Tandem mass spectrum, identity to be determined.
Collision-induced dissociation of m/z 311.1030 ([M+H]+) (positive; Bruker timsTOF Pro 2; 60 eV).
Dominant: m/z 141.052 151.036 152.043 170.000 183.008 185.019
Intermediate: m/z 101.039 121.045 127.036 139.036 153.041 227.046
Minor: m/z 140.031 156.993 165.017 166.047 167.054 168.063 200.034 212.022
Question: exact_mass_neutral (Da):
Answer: 310.0951
Question: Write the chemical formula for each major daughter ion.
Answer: 227.046 C10H9F2N2S+, 212.022 C9H6F2N2S+
Question: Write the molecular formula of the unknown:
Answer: C15H16F2N2OS
Question: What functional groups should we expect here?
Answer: amide; benzene ring; thiazole; aryl fluoride
Question: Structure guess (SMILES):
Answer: CCC(C)C(=O)Nc1nc(-c2ccc(F)c(F)c2)c(C)s1
